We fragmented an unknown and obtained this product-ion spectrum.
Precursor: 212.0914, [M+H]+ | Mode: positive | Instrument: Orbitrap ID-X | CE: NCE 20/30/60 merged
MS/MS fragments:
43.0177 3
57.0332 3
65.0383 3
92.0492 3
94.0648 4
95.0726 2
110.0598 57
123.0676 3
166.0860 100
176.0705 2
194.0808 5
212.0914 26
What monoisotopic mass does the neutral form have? 211.0845
Molecular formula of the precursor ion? C10H14NO4+
Fragmentation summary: 194.0808 C10H12NO3+, 166.0860 C9H12NO2+, 123.0676 C7H9NO+, 110.0598 C6H8NO+, 94.0648 C6H8N+
Fragment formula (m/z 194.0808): C10H12NO3+
Which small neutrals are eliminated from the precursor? H2O (water) to 194.0808, CH2O2 (formic acid (or H2O + CO)) to 166.0860
What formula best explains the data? C10H13NO4
Double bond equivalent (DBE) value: 5
Which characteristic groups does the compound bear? carboxylic acid; alcohol; pyridine
Structure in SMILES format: O=c1cccc(C)n1CC(C)(O)C(=O)O
